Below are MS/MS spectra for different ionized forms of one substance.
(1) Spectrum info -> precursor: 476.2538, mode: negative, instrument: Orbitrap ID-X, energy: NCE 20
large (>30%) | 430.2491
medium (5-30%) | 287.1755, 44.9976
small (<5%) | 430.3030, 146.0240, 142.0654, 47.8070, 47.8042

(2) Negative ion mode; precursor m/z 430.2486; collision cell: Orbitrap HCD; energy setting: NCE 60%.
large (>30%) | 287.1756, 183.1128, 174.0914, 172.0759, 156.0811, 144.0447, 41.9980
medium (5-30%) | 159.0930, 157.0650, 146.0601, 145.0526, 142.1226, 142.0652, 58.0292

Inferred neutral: 431.2556 from 476.2538 as [M+HCOO]-; 431.2559 from 430.2486 as [M-H]-
formula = C27H33N3O2
fragments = from the [M-H]- precursor, 183.1128 C9H15N2O2-, 174.0914 C11H12NO-, 172.0759 C11H10NO-, 144.0447 C9H6NO-, 41.9980 CNO-
smiles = CC(C)CCNC(=O)C1(C)CCc2ccccc2C(=O)N1CCc1c[nH]c2ccccc12
